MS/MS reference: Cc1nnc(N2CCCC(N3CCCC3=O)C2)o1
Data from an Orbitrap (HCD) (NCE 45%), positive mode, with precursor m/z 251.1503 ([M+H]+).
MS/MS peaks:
{"x": [67.0539, 70.0648, 83.0236, 84.0553, 84.0804, 86.0597, 98.0597, 112.0502, 138.1022, 166.0972, 195.1124, 251.1502], "rel": [70, 19, 75, 34, 59, 28, 100, 87, 57, 93, 21, 32], "annotation": ["C5H7+", "C4H8N+", "C3H3N2O+", "C3H6N3+", "C5H10N+", "C4H8NO+", "C5H8NO+", "C4H6N3O+", "C7H12N3+", "C8H12N3O+", "", "C12H19N4O2+"]}
